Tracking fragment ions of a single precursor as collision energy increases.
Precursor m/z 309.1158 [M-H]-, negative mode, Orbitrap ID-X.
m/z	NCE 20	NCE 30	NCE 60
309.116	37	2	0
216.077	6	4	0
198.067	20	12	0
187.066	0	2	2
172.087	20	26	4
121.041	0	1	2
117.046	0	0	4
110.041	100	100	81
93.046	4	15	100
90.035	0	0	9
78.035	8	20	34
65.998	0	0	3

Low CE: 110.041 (C6H5FN-) most intense. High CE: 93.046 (C5H5N2-) most intense.
{"formula": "C17H15FN4O", "smiles": "CCc1c(C(=O)Nc2cccc(F)c2)cnn1-c1ccccn1"}
